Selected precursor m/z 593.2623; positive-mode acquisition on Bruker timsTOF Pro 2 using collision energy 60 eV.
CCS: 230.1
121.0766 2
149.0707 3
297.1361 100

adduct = [2M+H]+
formula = C16H16N4O2
fragments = 297.1361 C16H17N4O2+, 149.0707 C8H9N2O+
smiles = O=C1NCc2ccc(NC(=O)C3CCn4cncc4C3)cc21
